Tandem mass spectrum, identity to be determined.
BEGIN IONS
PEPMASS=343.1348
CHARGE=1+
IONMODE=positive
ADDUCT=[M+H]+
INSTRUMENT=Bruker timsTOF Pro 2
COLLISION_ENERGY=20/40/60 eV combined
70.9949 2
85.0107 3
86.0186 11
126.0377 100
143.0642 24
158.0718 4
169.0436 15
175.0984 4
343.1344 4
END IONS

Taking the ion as [M+H]+, the neutral mass is 343.1348 - 1.0073 = 342.1275 Da.
For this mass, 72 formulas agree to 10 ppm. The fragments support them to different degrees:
C13H19FN6O2S +0.3 ppm, 100%
C14H23N4O2PS -1.2 ppm, 100%
C15H23ClN4OS -1.7 ppm, 100%
C16H18N6OS +3.6 ppm, 100%
Parsimony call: C16H18N6OS (+3.6 ppm, RDBE 11) beats C13H19FN6O2S, which covers the fragments equally but needs more heteroatom kinds.
Identify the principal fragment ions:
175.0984 C9H11N4+, loss of C7H8N2OS
169.0436 C7H9N2OS+, loss of C9H10N4
158.0718 C9H8N3+, loss of C7H11N3OS
143.0642 C6H11N2S+, loss of C10H8N4O
126.0377 C6H8NS+, loss of C10H11N5O
These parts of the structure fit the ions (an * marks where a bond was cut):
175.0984 *NCc1cccc(-n2cncn2)c1
169.0436 *C(=O)NCc1nc(C)c(C)s1
158.0718 *Cc1cccc(-n2cncn2)c1
143.0642 *NCc1nc(C)c(C)s1
Best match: 3-[(4,5-dimethyl-1,3-thiazol-2-yl)methyl]-1-{[3-(1H-1,2,4-triazol-1-yl)phenyl]methyl}urea (C16H18N6OS), SMILES Cc1nc(CNC(=O)NCc2cccc(-n3cncn3)c2)sc1C
